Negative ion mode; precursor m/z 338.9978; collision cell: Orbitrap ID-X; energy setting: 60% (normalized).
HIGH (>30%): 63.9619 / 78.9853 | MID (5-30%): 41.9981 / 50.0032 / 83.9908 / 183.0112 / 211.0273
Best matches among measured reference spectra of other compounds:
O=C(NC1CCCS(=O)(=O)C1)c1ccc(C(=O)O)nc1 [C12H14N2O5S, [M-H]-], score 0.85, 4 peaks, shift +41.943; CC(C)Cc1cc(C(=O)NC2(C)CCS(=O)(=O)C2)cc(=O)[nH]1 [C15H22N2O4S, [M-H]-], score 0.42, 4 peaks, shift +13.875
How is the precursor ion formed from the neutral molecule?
[M+Cl]-
Formula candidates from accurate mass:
C11H13ClN2O4S (-0.2 ppm), C15H7F3N2S (+0.6 ppm), C10H10F5O3P (-1.2 ppm), C13H9F4O2P (+2.5 ppm), C8H11ClF2N2O6 (+3.4 ppm); 40 CHNOPSFCl formulas within 5 ppm
Write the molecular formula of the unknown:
C11H13ClN2O4S
Formula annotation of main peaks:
211.0273 C9H8ClN2O2-, 78.9853 CH3O2S-, 63.9619 O2S-, 50.0032 C3N-, 41.9981 CNO-
Any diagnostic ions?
41.9981 = cyanate
Which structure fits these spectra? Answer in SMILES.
COc1ncc(C(=O)NC2CCS(=O)(=O)C2)cc1Cl
